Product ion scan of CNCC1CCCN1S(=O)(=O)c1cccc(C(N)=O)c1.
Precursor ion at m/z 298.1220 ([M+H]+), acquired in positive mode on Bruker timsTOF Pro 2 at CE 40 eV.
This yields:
 Peak m/z    height annotation
-----------------------------
  70.0651         5    C4H8N+
  75.0233         8     C6H3+
  82.0651         7    C5H8N+
  84.0812         6   C5H10N+
  92.0500        42    C6H6N+
  96.0811         5   C6H10N+
  98.0967         9   C6H12N+
 103.0182        31    C7H3O+
 120.0452       100   C7H6NO+
 184.0073        22 C7H6NO3S+
 213.0340         5 C8H9N2O3S+
 267.0795         5 C12H15N2O3S+
CCS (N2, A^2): 165.5
